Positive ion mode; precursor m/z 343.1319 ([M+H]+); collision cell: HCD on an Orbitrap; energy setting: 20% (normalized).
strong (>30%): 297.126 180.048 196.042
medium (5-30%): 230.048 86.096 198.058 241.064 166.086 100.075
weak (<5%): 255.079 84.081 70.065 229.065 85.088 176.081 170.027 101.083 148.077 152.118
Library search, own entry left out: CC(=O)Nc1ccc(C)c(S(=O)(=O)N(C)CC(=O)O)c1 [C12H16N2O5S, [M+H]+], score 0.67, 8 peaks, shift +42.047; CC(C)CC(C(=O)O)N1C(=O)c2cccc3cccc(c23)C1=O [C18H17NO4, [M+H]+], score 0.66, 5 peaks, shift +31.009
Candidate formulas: C13H24FO7P (+0.7 ppm), C15H22N2O5S (-0.9 ppm), C23H18O3 (-2.8 ppm), C14H20FN4O3P (-3.2 ppm); 36 CHNOPSFCl formulas within 5 ppm
Neutral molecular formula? C15H22N2O5S
Label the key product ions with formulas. 297.126 C14H21N2O3S+, 230.048 C9H12NO4S+, 198.058 C9H12NO2S+, 196.042 C9H10NO2S+, 86.096 C5H12N+
Diagnostic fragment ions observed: 86.096 = leucine/isoleucine immonium
Tentative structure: CC(=O)Nc1cc(S(=O)(=O)NC(CC(C)C)C(=O)O)ccc1C
